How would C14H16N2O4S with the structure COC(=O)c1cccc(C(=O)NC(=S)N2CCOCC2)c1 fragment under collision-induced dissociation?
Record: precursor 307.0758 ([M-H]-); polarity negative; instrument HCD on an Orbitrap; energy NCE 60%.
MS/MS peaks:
mz <- c(41.9980, 57.9750, 58.9955, 121.0287, 158.0600, 195.0111, 203.0456)
intensity <- c(19, 100, 3, 21, 2, 13, 3)
assignment <- c("CNO-", "CNS-", NA, "C7H5O2-", NA, NA, NA)
